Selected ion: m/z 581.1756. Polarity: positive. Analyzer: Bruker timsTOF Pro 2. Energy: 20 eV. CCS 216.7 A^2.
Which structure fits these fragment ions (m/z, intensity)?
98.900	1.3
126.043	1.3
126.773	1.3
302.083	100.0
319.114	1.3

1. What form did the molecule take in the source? [2M+Na]+
2. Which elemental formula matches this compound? C14H17NO3S
